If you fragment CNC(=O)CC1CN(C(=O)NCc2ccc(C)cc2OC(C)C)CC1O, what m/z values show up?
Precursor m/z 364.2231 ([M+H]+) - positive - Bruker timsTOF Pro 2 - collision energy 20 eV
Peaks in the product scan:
121.065	37	C8H9O+
159.113	8	C7H15N2O2+
163.112	100	C11H15O+
185.093	9	C8H13N2O3+
CCS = 192.7
